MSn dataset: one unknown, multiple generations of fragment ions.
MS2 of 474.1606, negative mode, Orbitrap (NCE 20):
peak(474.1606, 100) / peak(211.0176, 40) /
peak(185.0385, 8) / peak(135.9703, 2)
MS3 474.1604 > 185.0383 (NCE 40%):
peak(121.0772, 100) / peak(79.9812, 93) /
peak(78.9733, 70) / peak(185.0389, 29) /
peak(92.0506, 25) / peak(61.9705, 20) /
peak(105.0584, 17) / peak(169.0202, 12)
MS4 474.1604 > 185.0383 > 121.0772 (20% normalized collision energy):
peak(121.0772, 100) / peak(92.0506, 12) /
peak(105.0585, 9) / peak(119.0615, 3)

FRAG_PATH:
C25H24N5O3S- -(C18H15N3O)-> C7H9N2O2S- -(O2S)-> C7H9N2-
Adduct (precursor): [M-H]-. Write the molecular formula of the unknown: C25H25N5O3S. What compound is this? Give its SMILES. NS(=O)(=O)c1cccc(CNC(=O)NCc2cn(Cc3ccccc3)nc2-c2ccccc2)c1.
